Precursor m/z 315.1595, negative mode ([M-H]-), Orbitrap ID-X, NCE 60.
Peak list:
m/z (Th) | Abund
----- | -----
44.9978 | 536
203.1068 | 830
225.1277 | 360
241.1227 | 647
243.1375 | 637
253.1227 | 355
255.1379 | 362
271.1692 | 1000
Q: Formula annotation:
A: C19H24O4
Q: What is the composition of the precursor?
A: C19H23O4-
Q: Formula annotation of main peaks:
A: 271.1692 C18H23O2-; 255.1379 C17H19O2-; 253.1227 C17H17O2-; 243.1375 C16H19O2-; 241.1227 C16H17O2-; 225.1277 C16H17O-; 203.1068 C13H15O2-; 44.9978 CHO2-
Q: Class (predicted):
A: Organic acids and derivatives > Carboxylic acids and derivatives > Dicarboxylic acids and derivatives
Q: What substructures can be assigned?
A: lactone, alcohol
Q: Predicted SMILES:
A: C1CCC2=C(C(=O)OC(=O)C3=CC(C)(C=C)CCC32O)C1(C)C
